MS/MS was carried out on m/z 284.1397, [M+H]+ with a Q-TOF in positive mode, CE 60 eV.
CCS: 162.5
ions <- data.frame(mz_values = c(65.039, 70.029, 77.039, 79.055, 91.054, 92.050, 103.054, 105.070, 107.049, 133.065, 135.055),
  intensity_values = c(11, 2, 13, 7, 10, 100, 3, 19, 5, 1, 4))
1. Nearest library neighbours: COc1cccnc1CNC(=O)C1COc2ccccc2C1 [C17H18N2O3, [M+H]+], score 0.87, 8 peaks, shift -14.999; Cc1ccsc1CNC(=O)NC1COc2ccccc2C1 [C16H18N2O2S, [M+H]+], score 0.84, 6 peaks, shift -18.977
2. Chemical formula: C16H17N3O2
3. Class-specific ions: 91.054 = benzyl/tropylium, 77.039 = phenyl
4. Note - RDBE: 10
5. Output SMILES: O=C(NCc1ccccn1)N1CCOc2ccccc2C1
6. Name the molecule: N-[(pyridin-2-yl)methyl]-2,3,4,5-tetrahydro-1,4-benzoxazepine-4-carboxamide
